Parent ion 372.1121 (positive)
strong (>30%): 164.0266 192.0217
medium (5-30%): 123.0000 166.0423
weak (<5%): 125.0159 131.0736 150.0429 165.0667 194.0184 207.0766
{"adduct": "[M+H]+", "neutral_mass": "371.1037", "formula": "C19H18ClN3O3", "smiles": "COc1ccc(NC(C)=O)cc1NC(=O)c1c(Cl)c2ccccc2n1C", "name": "3-chloro-N-(5-acetamido-2-methoxyphenyl)-1-methyl-1H-indole-2-carboxamide", "instrument": "Bruker timsTOF Pro 2", "collision_energy": "40 eV", "ccs": "187.1"}
